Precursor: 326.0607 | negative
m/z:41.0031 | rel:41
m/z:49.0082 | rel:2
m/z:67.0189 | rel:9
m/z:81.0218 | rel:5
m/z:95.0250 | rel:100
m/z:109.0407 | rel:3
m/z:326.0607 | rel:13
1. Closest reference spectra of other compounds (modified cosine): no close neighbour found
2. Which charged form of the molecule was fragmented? [M-H]-
3. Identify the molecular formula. C13H14FN3O4S
4. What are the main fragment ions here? 109.0407 C5H5N2O-, 95.0250 C4H3N2O-
5. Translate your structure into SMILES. COc1ccc(F)cc1S(=O)(=O)NCCn1ncccc1=O
6. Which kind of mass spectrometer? Orbitrap ID-X, MSn scans merged into one pseudo-MS2
7. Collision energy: NCE 20/30/40/60 merged
